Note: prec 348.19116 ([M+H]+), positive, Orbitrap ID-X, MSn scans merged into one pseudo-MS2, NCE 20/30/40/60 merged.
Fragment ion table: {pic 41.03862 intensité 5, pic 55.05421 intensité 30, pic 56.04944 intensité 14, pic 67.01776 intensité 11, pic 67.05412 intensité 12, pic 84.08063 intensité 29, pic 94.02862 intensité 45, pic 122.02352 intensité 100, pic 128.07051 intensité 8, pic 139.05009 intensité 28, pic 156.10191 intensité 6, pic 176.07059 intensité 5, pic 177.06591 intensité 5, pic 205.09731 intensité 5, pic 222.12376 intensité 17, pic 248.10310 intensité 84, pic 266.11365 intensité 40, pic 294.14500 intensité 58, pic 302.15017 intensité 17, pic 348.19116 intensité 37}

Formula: C18H25N3O4
Rdbe: 8
Smiles: CCOC(=O)N1CCC(NC(=O)c2ccnc(OCC3CC3)c2)CC1
